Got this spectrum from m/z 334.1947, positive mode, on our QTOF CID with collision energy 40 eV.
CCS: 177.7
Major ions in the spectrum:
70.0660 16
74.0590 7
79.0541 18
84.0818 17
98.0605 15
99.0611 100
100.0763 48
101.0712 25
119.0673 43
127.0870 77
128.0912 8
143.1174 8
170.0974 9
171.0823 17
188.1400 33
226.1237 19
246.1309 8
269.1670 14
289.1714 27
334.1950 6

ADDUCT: [M+H]+
FORMULA: C15H25F2N3O3
SMILES: CN(CC(N)=O)CC1CN(C(=O)C2CCC(F)(F)CC2)CCO1
